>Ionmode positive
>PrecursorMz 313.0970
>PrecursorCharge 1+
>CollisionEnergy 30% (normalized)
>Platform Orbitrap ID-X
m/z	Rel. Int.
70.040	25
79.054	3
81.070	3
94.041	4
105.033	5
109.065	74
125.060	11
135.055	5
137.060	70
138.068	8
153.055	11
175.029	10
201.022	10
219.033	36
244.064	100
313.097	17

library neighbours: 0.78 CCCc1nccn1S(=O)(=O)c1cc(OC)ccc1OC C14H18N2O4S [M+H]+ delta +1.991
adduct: [M+H]+
candidate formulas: C17H16ClF3 (+1.5 ppm), C12H16N4O4S (+1.6 ppm), C9H17FN4O5S (-2.1 ppm), C10H18FN2O6P (+3.4 ppm), C11H21ClN2O4S (-4.3 ppm); 27 CHNOPSFCl formulas within 5 ppm
formula: C12H16N4O4S
fragments: 244.064 C10H14NO4S+, 219.033 C9H7N4OS+, 201.022 C8H9O4S+, 175.029 C4H7N4O2S+, 137.060 C8H9O2+, 125.060 C7H9O2+, 109.065 C7H9O+, 70.040 C2H4N3+
smiles: COc1ccc(S(=O)(=O)NCCn2cncn2)cc1OC
